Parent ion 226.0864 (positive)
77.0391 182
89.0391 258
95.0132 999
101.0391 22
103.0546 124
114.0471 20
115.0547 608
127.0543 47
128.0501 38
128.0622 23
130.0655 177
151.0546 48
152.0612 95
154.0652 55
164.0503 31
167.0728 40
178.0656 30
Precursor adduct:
[M+H-NH3]+
Formula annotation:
C14H14N2O2
What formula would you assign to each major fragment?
167.0728 C12H9N+; 154.0652 C11H8N+; 130.0655 C9H8N+; 115.0547 C9H7+; 103.0546 C8H7+; 95.0132 C5H3O2+; 89.0391 C7H5+; 77.0391 C6H5+
Structural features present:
amide; primary amine; benzene ring; furan
Structure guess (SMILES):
NC1CCN(C(=O)c2ccco2)c2ccccc21
MS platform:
Bruker timsTOF Pro 2
Collision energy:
60 eV
CCS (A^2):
144.8
